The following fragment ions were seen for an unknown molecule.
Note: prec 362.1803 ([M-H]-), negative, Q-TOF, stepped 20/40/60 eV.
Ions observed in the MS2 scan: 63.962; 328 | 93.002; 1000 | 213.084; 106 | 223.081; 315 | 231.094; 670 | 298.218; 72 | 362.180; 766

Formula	C20H29NO3S
Smiles	CC1CCCCC1NC(=O)C(C)S(=O)(=O)Cc1ccccc1C1CC1
